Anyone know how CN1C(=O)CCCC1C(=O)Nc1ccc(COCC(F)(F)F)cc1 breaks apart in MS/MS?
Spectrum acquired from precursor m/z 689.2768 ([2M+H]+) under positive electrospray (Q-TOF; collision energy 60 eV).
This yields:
- 84.0836  0.03
- 106.0632  0.03 C7H8N+
- 106.0661  0.08
- 112.0759  1.00 C6H10NO+
